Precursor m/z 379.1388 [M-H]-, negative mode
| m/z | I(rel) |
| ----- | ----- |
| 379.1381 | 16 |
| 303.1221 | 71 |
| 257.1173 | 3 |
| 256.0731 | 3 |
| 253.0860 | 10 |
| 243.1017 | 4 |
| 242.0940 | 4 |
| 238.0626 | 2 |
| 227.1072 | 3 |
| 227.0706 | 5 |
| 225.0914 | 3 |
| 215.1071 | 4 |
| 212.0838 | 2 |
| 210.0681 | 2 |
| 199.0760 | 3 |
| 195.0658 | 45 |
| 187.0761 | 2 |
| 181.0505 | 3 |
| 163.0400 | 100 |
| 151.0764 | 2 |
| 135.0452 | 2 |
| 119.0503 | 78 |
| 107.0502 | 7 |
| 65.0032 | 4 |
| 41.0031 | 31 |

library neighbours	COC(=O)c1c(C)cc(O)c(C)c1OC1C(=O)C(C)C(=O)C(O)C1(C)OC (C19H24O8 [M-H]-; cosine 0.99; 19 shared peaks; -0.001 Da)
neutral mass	380.1471
candidate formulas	C11H27F2N4O4PS (+0.5 ppm), C19H23F2N2O2P (-1.2 ppm), C15H28F4O2S2 (-1.6 ppm), C19H24O8 (-2.7 ppm); 56 CHNOPSFCl formulas within 5 ppm
formula	C19H24O8
class	Benzenoids > Benzene and substituted derivatives > Benzoic acids and derivatives
name	methyl 4-(4,6-dihydroxy-5-methoxy-2,5-dimethyl-3-oxocyclohexen-1-yl)oxy-2-hydroxy-3,6-dimethylbenzoate
smiles	O(C1=C(C)C(=O)C(O)C(C)(OC)C1O)c1cc(C)c(C(=O)OC)c(O)c1C
instrument	Orbitrap ID-X, MSn scans merged into one pseudo-MS2
collision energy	merged NCE 20/30/40/60
